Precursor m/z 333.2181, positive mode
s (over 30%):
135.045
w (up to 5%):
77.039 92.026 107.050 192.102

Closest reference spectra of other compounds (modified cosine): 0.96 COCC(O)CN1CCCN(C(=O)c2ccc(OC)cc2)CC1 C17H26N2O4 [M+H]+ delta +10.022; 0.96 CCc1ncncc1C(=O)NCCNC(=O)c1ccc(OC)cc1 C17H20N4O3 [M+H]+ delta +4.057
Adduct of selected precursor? [M+H]+
Which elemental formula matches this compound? C19H28N2O3
What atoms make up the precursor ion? C19H29N2O3+
Which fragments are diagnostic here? 135.045 = methylenedioxybenzyl or methoxybenzoyl; 77.039 = phenyl
Inferred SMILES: COc1ccc(C(=O)N2CCCN(CC3CCC(C)O3)CC2)cc1
MS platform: Bruker timsTOF Pro 2
Energy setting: 40 eV
CCS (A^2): 180.7
